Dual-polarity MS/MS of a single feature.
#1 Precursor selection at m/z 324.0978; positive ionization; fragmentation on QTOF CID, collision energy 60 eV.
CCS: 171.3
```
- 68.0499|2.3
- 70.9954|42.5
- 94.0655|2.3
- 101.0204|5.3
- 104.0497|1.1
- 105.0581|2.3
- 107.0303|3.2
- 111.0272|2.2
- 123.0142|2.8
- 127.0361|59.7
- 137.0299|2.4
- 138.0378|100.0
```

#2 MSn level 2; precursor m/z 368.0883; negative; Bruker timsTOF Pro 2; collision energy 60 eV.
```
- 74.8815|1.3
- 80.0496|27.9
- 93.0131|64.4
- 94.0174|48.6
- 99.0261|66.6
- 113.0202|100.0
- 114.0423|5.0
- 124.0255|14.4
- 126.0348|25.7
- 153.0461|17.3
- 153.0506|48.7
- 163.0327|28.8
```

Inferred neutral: 323.0905 from 324.0978 as [M+H]+, 323.0901 from 368.0883 as [M+HCOO]-
1. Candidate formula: C15H15F2N3OS
2. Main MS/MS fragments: from the [M+HCOO]- precursor, 113.0202 C6H3F2-
3. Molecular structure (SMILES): O=C(NCc1csc(C2CC2)n1)NCc1cc(F)ccc1F
